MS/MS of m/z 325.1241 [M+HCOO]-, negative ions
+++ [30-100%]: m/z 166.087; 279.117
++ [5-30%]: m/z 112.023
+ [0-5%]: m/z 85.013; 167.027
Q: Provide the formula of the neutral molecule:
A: C14H20N2O2S
Q: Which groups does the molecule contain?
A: alcohol; urea; thiophene
Q: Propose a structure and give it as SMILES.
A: Cc1ccc(NC(=O)NC2C3CCC(C3)C2CO)s1
Q: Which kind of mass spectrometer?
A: Bruker timsTOF Pro 2
Q: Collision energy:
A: 20 eV
